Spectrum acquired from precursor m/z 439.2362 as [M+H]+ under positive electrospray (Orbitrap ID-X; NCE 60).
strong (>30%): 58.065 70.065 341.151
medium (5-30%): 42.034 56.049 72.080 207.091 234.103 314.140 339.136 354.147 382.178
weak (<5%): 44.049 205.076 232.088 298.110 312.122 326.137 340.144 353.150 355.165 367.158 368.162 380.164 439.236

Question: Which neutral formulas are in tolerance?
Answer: C25H26N8 (+2.0 ppm), C21H40ClFN2S2 (-3.7 ppm), C21H31F5N2O2 (-3.8 ppm), C21H32ClFN6O (-4.8 ppm), C14H34ClF3N8S (+4.9 ppm); 55 CHNOPSFCl formulas within 5 ppm
Question: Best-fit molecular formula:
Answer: C25H26N8
Question: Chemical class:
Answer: Piperazines
Question: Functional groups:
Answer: tertiary amine, aniline nitrogen, benzene ring, pyridine, piperazine, pyrazole, pyrimidine
Question: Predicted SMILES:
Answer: Cc1nc(-c2cnn(C)c2)nc2c1[nH]c1ncc(-c3ccc(N4CCN(C)CC4)cc3)cc12
